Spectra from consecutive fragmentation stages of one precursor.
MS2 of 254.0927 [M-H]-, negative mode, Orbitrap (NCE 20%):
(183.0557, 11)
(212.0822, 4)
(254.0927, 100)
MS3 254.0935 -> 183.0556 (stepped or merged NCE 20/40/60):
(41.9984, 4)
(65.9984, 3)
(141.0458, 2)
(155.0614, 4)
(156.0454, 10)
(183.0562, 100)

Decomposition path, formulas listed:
C14H12N3O2- -(C3H5NO)-> C11H7N2O-
What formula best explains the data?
C14H13N3O2
Report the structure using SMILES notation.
CC(=O)N1CC(C#N)C2(C1)C(=O)Nc1ccccc12
